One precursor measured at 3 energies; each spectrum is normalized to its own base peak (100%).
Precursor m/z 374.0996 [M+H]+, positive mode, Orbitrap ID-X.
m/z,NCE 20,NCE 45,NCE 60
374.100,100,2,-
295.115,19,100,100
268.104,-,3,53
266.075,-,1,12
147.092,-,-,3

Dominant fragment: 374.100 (C18H20N3O2S2+) at low energy, 295.115 (C17H17N3S+) at high energy.
Assign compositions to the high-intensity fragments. 295.115 C17H17N3S+; 266.075 C15H12N3S+. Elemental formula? C18H19N3O2S2. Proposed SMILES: C(C)Cc1cc(-c2nc(-c3ccc(NS(C)(=O)=O)cc3)cs2)ccn1.
